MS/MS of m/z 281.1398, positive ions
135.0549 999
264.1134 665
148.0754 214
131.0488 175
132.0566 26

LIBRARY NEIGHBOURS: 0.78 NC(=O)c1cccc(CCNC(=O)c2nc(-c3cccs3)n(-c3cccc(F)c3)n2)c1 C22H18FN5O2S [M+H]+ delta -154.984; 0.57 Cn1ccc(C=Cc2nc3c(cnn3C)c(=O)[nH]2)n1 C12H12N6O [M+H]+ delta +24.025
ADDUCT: [M+H]+
FORMULA: C16H16N4O
CLASS: Pyrrolopyridines
SMILES: CC(N)c1ccc(C(=O)Nc2ccnc3[nH]ccc23)cc1
INSTRUMENT: Orbitrap ID-X
COLLISION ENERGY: NCE 30
